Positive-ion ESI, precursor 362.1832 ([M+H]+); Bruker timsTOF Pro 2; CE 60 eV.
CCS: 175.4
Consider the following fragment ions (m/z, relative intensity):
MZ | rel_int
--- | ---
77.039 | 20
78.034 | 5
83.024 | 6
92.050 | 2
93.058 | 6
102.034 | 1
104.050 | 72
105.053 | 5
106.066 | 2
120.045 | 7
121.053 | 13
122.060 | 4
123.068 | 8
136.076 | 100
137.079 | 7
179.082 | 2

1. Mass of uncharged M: 361.1750
2. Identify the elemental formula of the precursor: C17H24N5O4+
3. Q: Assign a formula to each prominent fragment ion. 136.076 C8H10NO+, 104.050 C7H6N+, 77.039 C6H5+
4. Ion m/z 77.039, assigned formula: C6H5+
5. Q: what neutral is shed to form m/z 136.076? C9H14N4O3
6. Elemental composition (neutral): C17H23N5O4
7. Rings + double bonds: 9
8. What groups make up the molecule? methoxy, urea, pyridine, morpholine
9. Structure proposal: COc1cc(CCNC(=O)N2CC(C)OC(c3nc(C)no3)C2)ccn1
